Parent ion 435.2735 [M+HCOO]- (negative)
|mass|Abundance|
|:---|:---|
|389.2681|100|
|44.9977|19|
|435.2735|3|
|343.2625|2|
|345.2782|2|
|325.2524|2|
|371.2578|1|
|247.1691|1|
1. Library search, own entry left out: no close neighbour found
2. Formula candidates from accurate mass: C18H39N4O3P (-1.7 ppm), C22H37F3O2 (+1.9 ppm), C20H34N6O2 (+2.5 ppm), C24H38O4 (-4.4 ppm), C25H36F2O (+4.8 ppm); 11 CHNOPSFCl formulas within 5 ppm
3. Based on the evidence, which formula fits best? C24H38O4
4. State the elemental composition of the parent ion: C25H39O6-
5. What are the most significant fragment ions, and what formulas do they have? 389.2681 C24H37O4-, 44.9977 CHO2-
6. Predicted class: Lipids and lipid-like molecules > Steroids and steroid derivatives > Bile acids, alcohols and derivatives
7. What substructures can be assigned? carboxylic acid, ketone, alcohol, steroid-type tetracycle
8. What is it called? 12-Ketolithocholic acid
9. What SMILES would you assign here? C(=O)(O)CCC(C)C1CCC2C3CCC4CC(O)CCC4(C)C3CC(=O)C12C
10. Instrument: Orbitrap ID-X
11. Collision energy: NCE 15/20/60 merged
